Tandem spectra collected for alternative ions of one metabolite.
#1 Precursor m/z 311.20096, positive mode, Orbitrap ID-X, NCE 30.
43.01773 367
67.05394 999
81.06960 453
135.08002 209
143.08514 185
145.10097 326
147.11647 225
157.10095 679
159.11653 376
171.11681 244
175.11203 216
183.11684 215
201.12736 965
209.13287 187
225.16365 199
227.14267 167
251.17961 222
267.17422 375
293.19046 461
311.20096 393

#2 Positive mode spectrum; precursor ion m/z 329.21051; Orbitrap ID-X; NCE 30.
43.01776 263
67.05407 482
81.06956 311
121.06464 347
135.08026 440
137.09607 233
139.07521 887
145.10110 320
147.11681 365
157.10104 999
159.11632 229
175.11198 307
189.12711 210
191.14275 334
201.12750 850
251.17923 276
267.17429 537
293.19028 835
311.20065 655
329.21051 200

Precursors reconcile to 346.2148 from 311.20096 as [M+H-2H2O]+, 346.2138 from 329.21051 as [M+H-H2O]+.
FORMULA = C21H30O4
FRAGMENTS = from the [M+H-H2O]+ precursor, 311.20065 C21H27O2+, 293.19028 C21H25O+, 201.12750 C14H17O+, 157.10104 C12H13+, 139.07521 C8H11O2+
CLASS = Steroids and steroid derivatives / Oxosteroids
SMILES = CC(=O)C1=CCC2C3CC=C4CC(O)CC(O)C4(C)C3C(O)CC12C
